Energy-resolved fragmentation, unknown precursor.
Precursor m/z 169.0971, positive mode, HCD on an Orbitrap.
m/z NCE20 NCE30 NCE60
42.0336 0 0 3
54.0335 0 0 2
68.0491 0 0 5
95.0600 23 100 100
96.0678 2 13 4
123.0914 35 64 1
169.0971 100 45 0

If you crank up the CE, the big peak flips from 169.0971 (C8H13N2O2+) to 95.0600 (C5H7N2+).
{"adduct": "[M+H]+", "fragments": "123.0914 C7H11N2+, 96.0678 C5H8N2+, 95.0600 C5H7N2+", "formula": "C8H12N2O2", "smiles": "c1cc(CC(C)C(=O)O)n(C)n1"}
